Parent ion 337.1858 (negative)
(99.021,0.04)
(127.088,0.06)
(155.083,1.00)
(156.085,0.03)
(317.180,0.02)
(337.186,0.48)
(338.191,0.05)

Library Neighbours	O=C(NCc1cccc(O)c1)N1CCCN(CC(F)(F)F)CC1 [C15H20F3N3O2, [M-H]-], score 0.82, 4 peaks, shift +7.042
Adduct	[M-H]-
Formula	C14H25F3N4O2
Smiles	CC1CN(C(=O)NCC(=O)NC(C)(C)C)CCN1CC(F)(F)F
Instrument	Bruker timsTOF Pro 2
Collision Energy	stepped 20/40/60 eV
Ccs	180.8
